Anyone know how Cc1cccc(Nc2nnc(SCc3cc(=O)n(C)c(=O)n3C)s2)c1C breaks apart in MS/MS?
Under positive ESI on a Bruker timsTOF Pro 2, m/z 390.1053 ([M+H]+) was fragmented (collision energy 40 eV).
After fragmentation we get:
MEDIUM (5-30%)	105.0701 [C8H9+],117.0574,131.0732,132.0803,145.0766,146.0843,154.0740,155.0821 [C7H11N2O2+],163.0388,178.0567,179.0645,204.0591 [C10H10N3S+],206.0749 [C10H12N3S+],237.0393
STRONG (above 30% of base peak)	164.0533,185.0384
